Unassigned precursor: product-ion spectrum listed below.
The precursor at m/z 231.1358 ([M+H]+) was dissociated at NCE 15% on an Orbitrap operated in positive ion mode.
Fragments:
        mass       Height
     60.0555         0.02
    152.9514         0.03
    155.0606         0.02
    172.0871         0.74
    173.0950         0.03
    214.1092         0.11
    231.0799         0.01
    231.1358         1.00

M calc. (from [M+H]+): 231.1358 - 1.0073 = 230.1285 Da
The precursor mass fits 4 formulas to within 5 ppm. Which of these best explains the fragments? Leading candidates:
C13H17F3 +1.3 ppm, 0%
C11H14N6 +2.3 ppm, 97%
C8H15FN6O -2.7 ppm, 86%
C10H18F4O -3.7 ppm, 81%
best_formula=C11H14N6 ppm_error=+2.3 rdbe=8
Product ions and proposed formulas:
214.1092 C11H12N5+, loss of ammonia (H3N)
172.0871 C10H10N3+, loss of CH5N3
Pieces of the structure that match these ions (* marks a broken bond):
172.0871 *N=C1CCc2c(C(=N)N)cccc21
Confirmed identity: Sardomozide, C11H14N6, N=C(N)c1cccc2c1CCC2=NN=C(N)N
What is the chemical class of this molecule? Benzenoids > Indanes
